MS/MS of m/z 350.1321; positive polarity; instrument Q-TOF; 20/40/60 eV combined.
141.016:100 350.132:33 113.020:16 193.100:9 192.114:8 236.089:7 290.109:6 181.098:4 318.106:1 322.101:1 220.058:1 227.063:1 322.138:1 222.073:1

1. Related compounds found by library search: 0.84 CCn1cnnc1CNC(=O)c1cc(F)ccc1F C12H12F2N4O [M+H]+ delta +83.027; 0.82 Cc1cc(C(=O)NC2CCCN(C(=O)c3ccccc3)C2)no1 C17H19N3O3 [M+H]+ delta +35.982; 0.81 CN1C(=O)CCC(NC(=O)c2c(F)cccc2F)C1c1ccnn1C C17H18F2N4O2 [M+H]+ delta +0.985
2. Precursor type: [M+H]+
3. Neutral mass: 349.1238
4. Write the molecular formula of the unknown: C17H17F2N3O3
5. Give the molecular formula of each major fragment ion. 290.109 C15H14F2N3O+, 236.089 C13H12F2NO+, 141.016 C7H3F2O+, 113.020 C6H3F2+
6. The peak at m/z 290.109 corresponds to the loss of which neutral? C2H4O2
7. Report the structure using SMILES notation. c1c(F)ccc(C(=O)N2CCC3CCC32c2nnc(COC)o2)c1F
